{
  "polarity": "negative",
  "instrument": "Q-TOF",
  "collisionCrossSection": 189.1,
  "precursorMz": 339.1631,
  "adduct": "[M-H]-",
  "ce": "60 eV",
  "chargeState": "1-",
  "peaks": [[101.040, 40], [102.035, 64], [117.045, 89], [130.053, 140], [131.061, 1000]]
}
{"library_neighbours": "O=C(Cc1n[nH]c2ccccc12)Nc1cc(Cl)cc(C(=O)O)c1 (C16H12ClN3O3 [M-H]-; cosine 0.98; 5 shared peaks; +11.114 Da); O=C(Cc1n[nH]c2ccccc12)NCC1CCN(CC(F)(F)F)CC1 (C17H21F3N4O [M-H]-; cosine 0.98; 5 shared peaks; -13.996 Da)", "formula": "C19H21FN4O", "fragments": "131.061 C8H7N2-; 130.053 C8H6N2-; 117.045 C7H5N2-", "smiles": "CN(C)Cc1ccc(CNC(=O)Cc2n[nH]c3ccccc23)cc1F"}
